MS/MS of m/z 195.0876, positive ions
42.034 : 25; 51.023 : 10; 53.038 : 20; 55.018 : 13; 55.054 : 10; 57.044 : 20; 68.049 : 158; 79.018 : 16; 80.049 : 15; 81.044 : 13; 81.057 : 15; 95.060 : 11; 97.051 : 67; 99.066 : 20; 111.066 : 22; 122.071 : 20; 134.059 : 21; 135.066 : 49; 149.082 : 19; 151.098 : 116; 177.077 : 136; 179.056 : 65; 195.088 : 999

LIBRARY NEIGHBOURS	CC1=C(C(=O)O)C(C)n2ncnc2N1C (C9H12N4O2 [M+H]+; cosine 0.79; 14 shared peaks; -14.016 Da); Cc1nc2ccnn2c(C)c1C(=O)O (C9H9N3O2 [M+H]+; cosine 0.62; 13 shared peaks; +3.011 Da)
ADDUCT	[M+H]+
FORMULA	C8H10N4O2
PRECURSOR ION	C8H11N4O2+
FRAGMENTS	177.077 C8H9N4O+, 151.098 C7H11N4+, 68.049 C4H6N+
NEUTRAL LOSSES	H2O (water) to 177.077, CO2 (carbon dioxide) to 151.098
SMILES	C1(C)=C(C(=O)O)Cn2ncnc2N1C
INSTRUMENT	Orbitrap ID-X
COLLISION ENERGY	merged NCE 15/20/60
